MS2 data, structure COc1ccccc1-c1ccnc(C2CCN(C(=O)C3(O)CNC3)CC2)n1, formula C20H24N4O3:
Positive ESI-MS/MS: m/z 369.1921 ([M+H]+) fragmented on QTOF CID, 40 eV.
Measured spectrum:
strong (>30%): 298.1555 253.1344
medium (5-30%): 270.1612 268.1452 241.1351 239.1177 238.1114 199.0871
CCS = 183.8
